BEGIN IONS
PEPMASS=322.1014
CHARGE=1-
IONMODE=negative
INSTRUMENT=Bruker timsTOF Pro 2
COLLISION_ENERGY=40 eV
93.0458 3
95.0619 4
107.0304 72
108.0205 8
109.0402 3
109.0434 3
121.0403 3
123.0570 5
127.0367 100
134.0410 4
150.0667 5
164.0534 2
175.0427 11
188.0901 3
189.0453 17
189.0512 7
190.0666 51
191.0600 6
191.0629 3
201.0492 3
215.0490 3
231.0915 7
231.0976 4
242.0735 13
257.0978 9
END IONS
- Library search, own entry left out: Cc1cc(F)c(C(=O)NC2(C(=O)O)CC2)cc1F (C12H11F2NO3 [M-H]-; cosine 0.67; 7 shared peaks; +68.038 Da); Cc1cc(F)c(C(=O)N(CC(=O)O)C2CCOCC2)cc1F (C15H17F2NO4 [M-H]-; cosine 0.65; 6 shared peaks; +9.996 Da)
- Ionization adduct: [M-H]-
- What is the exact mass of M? 323.1081
- Formulas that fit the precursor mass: C9H21Cl2F2N5O (-1.4 ppm), C15H15F2N3O3 (+1.6 ppm), C9H18ClN7O4 (-6.8 ppm), C16H22NO2PS (-6.8 ppm), C14H23Cl2NO3 (+9.8 ppm); 56 CHNOPSFCl formulas within 10 ppm
- Formula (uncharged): C15H15F2N3O3
- Looking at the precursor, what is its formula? C15H14F2N3O3-
- Elucidated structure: Cc1cc(F)c(C(=O)Nc2cnn(C(C)(C)C(=O)O)c2)cc1F
